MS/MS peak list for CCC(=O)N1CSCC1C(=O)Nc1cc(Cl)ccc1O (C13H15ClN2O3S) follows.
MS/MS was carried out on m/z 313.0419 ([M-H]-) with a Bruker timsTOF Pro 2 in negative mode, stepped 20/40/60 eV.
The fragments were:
strong (>30%): 142.0070 [C6H5ClNO-] 267.0543 [C12H12ClN2O3-]
medium (5-30%): 106.0303 [C6H4NO-] 151.9913 [C7H3ClNO-] 167.9863 [C7H3ClNO2-] 249.0444 [C12H10ClN2O2-]
weak (<5%): 124.0407 [C6H6NO2-] 211.0278 [C9H8ClN2O2-] 313.0419 [C13H14ClN2O3S-]
